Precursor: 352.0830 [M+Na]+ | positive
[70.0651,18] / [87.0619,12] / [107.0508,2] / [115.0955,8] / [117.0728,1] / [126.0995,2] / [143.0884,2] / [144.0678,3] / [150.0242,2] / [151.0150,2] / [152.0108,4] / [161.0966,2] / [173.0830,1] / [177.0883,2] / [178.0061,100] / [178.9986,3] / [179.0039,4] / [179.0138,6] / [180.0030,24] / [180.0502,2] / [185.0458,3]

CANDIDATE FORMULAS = C17H16ClN3O2 (+2.1 ppm), C11H17F2NO8 (+4.7 ppm), C11H18ClF2N3O4 (-4.9 ppm), C10H18F3N5S2 (-5.4 ppm); 61 CHNOPSFCl formulas within 10 ppm
FORMULA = C17H16ClN3O2
PRECURSOR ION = C17H16ClN3NaO2+
FRAGMENTS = 178.0061 C9H5ClNO+; 70.0651 C4H8N+
SMILES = Cc1cc(C2CCCN2C(=O)c2cc3cc(Cl)ccc3[nH]2)no1
NAME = 5-chloro-2-[2-(5-methyl-1,2-oxazol-3-yl)pyrrolidine-1-carbonyl]-1H-indole
INSTRUMENT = Bruker timsTOF Pro 2
COLLISION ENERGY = 40 eV
CCS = 191.3
